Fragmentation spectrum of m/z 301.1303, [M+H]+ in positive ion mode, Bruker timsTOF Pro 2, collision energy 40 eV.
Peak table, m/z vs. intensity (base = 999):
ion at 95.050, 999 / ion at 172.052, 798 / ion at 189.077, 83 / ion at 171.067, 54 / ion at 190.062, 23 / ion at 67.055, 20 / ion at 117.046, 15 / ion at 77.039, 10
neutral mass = 300.1222
fragments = 189.077 C9H9N4O+; 172.052 C9H6N3O+; 171.067 C9H7N4+; 95.050 C6H7O+
formula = C15H16N4O3
smiles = O=C(NC1CCCC1C(=O)O)c1ncn(-c2ccccc2)n1
name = rac-(1R,2S)-2-(1-phenyl-1H-1,2,4-triazole-3-amido)cyclopentane-1-carboxylic acid
